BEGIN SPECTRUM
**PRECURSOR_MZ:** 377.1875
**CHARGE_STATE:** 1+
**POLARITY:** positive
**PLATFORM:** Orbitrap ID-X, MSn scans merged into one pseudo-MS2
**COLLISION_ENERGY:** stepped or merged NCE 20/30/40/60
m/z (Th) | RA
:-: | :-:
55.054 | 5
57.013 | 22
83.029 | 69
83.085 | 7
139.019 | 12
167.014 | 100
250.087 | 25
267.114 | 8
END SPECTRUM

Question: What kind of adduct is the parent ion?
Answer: [M+H]+
Question: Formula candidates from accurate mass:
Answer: C20H25FN2O4 (+1.0 ppm), C17H30Cl2N4O (+1.5 ppm), C13H22F6N6 (-2.1 ppm), C16H29F4O3P (+3.1 ppm); 38 CHNOPSFCl formulas within 5 ppm
Question: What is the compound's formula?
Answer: C20H25FN2O4
Question: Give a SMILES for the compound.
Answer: O=C(O)c1ccc(C(=O)N2CCC(NC(=O)C3CCCCC3)CC2)c(F)c1
